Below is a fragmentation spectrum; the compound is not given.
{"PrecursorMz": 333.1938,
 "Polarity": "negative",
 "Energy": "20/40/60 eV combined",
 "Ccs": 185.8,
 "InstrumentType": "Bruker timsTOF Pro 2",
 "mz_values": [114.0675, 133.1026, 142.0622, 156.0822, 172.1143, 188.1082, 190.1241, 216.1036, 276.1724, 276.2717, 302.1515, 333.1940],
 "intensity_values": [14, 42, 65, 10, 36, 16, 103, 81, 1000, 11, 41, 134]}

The [M-H]- assignment implies a neutral mass of 333.1938 + 1.0073 = 334.2011 Da.
Entry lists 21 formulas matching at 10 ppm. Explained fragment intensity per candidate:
C17H26N4O3 +1.8 ppm, 99%
C12H27ClN8O +4.3 ppm, 88%
C11H27N8O2P +4.8 ppm, 98%
C10H23FN10O2 +6.4 ppm, 99%
Coverage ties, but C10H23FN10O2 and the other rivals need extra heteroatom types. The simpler C17H26N4O3 is right (+1.8 ppm; RDBE 7).
Interpreting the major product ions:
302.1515 C16H20N3O3-, loss of methylamine (CH5N)
276.1724 C15H22N3O2-, loss of C2H3NO
216.1036 C13H14NO2-, loss of C4H11N3O
190.1241 C12H16NO-, loss of C5H9N3O2
172.1143 C12H14N-, loss of C5H11N3O3
142.0622 C5H8N3O2-, loss of C12H17NO
133.1026 C10H13-, loss of C7H12N4O3
Substructure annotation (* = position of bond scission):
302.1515 *C(=O)NCCNC(=O)CNC(=O)c1ccc(C(C)(C)C)cc1
276.1724 *NCCNC(=O)CNC(=O)c1ccc(C(C)(C)C)cc1
216.1036 *C(=O)CNC(=O)c1ccc(C(C)(C)C)cc1
190.1241 *CNC(=O)c1ccc(C(C)(C)C)cc1
Structure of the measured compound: 2-[(4-tert-butylphenyl)formamido]-N-{2-[(methylcarbamoyl)amino]ethyl}acetamide, C17H26N4O3, CNC(=O)NCCNC(=O)CNC(=O)c1ccc(C(C)(C)C)cc1.
